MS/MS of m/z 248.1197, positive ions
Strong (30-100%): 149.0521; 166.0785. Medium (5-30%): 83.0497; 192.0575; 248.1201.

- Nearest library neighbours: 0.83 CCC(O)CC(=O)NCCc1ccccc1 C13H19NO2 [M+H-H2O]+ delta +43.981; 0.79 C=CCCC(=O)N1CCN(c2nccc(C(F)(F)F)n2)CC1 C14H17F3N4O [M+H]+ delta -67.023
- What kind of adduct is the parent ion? [M+H-CH3OH]+
- Candidate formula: C14H18FN3O2
- Which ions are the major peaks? 192.0575 C9H7FN3O+; 166.0785 C8H9FN3+; 149.0521 C8H6FN2+; 83.0497 C5H7O+
- Identify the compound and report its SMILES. COC(C)(C)CC(=O)NCc1nc2c(F)cccc2[nH]1
- MS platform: Bruker timsTOF Pro 2
- Collision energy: 20 eV
- CCS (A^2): 157.1
